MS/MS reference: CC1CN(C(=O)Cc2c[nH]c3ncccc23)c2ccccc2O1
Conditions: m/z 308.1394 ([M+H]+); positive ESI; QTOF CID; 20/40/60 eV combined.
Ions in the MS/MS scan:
intense (30-100%): [131.061; 308.141]
moderate (5-30%): [104.050; 159.056]
Collision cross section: 176.2
